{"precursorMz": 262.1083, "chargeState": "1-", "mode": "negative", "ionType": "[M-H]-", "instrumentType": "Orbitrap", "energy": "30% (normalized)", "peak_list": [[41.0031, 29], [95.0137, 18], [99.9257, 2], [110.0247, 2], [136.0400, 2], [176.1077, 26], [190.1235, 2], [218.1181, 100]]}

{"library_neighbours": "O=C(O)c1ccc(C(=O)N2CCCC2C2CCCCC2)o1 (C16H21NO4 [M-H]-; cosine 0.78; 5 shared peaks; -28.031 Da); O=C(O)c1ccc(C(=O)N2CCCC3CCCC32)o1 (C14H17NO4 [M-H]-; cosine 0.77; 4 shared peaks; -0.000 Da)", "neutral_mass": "263.1158", "formula": "C14H17NO4", "groups": "carboxylic acid, amide, pyrrolidine, furan", "smiles": "O=C(O)c1ccc(C(=O)N2CC3CCCCC3C2)o1"}
